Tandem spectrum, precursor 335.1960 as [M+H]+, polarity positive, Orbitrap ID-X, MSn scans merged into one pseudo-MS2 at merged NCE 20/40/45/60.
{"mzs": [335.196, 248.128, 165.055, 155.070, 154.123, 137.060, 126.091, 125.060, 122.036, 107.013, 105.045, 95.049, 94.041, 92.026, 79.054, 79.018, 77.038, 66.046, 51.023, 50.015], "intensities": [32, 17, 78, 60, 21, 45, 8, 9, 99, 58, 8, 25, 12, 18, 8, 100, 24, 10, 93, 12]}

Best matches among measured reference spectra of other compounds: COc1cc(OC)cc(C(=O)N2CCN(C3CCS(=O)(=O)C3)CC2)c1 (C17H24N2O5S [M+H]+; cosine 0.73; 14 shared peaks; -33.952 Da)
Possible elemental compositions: C16H28F2N2OS (-0.9 ppm), C18H26N2O4 (-1.6 ppm), C19H27FN2S (+2.5 ppm); 12 CHNOPSFCl formulas within 5 ppm
Which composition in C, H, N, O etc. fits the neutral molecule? C18H26N2O4
Notable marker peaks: 77.038 = phenyl
Groups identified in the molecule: amide; methoxy; tertiary amine; benzene ring; morpholine
Any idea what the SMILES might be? C(=O)(NCC1(N2CCOCC2)CCC1)c1cc(OC)cc(OC)c1
